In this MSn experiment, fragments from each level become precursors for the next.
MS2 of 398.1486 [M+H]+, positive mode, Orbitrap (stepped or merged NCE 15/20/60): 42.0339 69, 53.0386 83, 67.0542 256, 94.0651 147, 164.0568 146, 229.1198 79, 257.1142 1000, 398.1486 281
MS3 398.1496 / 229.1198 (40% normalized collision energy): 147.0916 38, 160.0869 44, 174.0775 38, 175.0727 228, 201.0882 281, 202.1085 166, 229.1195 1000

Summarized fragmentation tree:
C19H21ClN7O+, minus C8H8ClNO gives C11H13N6+
formula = C19H20ClN7O
smiles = Cc1ccc(NC(=O)C2CCCN(c3ccc(-n4cncn4)nn3)C2)c(Cl)c1
